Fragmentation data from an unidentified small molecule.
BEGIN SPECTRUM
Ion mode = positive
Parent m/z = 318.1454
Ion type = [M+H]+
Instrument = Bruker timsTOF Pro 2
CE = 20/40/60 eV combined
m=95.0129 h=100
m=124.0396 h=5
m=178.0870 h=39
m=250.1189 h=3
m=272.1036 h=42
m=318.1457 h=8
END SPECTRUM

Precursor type [M+H]+; M(neutral) = 318.1454 - 1.0073 = 317.1381 Da.
10 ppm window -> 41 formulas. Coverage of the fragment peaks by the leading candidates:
C9H19N9O2S -0.4 ppm, 100%
C16H19N3O4 +1.8 ppm, 100%
C14H24NO5P -3.4 ppm, 100%
C11H20ClN7O2 +4.5 ppm, 100%
Tie-break: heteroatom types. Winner C16H19N3O4 (+1.8 ppm, RDBE 9); runner-up C9H19N9O2S needs more element kinds.
Explaining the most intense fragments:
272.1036 C14H14N3O3+, loss of ethanol (C2H6O)
178.0870 C10H12NO2+, loss of C6H8N2O2
124.0396 C6H6NO2+, loss of C10H14N2O2
95.0129 C5H3O2+, loss of C11H17N3O2
Which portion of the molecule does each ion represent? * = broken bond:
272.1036 *C(=O)c1cnn(C2CCCN(C(=O)c3ccco3)C2)c1
178.0870 *C1CCCN(C(=O)c2ccco2)C1
95.0129 *C(=O)c1ccco1
Compound: CCOC(=O)c1cnn(C2CCCN(C(=O)c3ccco3)C2)c1; Formula: C16H19N3O4
